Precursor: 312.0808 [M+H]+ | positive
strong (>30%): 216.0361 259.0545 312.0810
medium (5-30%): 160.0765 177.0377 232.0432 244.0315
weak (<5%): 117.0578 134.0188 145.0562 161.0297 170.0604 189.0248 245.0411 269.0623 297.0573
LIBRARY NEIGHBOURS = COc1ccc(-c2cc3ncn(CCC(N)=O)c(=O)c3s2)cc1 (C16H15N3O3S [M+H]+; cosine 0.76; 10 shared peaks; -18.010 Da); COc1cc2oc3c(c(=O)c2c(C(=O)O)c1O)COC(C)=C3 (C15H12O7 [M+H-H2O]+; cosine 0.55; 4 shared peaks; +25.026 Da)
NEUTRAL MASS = 311.0728
FORMULA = C16H13N3O2S
FRAGMENTS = 297.0573 C15H11N3O2S+; 259.0545 C13H11N2O2S+; 244.0315 C12H8N2O2S+; 216.0361 C11H8N2OS+
GROUPS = methoxy; nitrile; benzene ring; thiophene; pyrimidine
SMILES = c1nc2cc(-c3ccc(OC)cc3)sc2c(=O)n1CCC#N
NAME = 3-[6-(4-methoxyphenyl)-4-oxo-3H,4H-thieno[3,2-d]pyrimidin-3-yl]propanenitrile
INSTRUMENT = Bruker timsTOF Pro 2
COLLISION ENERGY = stepped 20/40/60 eV
CCS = 174.6
